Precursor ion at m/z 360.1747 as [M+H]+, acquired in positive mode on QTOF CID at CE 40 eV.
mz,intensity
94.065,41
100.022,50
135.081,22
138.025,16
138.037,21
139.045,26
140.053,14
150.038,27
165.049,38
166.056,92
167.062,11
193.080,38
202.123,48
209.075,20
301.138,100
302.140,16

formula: C19H25N3O2S
precursor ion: C19H26N3O2S+
fragments: 301.138 C17H21N2OS+, 166.056 C8H10N2S+, 100.022 C4H6NS+
smiles: CC(=O)NC1(c2nc(C)cs2)CCN(CCOc2cccc(C)c2)C1
